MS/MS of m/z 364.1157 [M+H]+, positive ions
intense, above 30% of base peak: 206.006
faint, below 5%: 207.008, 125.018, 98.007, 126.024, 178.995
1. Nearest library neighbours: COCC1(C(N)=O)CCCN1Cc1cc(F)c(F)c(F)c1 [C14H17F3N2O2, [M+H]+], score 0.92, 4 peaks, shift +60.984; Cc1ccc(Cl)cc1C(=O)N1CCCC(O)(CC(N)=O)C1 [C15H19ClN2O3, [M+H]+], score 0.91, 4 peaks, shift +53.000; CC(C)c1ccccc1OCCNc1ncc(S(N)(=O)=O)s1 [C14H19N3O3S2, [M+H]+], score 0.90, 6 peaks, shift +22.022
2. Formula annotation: C17H21N3O2S2
3. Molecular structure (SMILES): Cc1cc(C)cc(C2=CCN(c3nc(C)c(S(N)(=O)=O)s3)CC2)c1
4. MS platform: Bruker timsTOF Pro 2
5. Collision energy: 40 eV
6. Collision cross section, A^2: 196.4
